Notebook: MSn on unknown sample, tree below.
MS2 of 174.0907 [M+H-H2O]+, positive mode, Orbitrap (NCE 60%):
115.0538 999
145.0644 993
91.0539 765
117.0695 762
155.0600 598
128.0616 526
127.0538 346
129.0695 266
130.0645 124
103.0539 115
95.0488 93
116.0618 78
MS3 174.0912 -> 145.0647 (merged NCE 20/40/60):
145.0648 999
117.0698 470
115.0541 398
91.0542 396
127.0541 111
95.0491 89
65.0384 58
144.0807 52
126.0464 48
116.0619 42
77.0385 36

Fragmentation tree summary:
C11H12NO+ -(CH3N)-> C10H9O+
formula	C11H13NO2
smiles	O=C(O)C1CNCC1c1ccccc1
